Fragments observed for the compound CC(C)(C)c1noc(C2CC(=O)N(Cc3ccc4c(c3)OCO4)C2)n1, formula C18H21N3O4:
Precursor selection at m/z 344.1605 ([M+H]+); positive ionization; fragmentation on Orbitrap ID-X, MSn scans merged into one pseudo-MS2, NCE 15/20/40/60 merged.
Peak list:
51.0229	40
57.0697	11
77.0385	30
79.0540	10
95.0490	12
105.0334	11
105.0446	3
135.0439	100
222.1238	7
